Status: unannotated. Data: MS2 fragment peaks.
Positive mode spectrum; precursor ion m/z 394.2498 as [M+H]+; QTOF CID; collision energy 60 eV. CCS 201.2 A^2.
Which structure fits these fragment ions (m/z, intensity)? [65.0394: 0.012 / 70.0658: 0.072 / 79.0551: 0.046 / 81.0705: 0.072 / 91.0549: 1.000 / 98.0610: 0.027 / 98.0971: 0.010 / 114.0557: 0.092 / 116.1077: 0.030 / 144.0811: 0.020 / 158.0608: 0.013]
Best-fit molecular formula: C24H31N3O2. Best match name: N-[(3S,4R)-1-benzyl-4-phenylpyrrolidin-3-yl]-2-(2-hydroxyethyl)pyrrolidine-1-carboxamide. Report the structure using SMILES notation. O=C(NC1CN(Cc2ccccc2)CC1c1ccccc1)N1CCCC1CCO.
